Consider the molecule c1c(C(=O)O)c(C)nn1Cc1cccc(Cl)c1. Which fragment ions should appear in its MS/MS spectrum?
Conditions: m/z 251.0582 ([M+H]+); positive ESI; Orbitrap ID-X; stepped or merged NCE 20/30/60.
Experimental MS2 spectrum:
251.0579 8
125.0151 100
98.9992 5
90.0460 3
89.0382 12
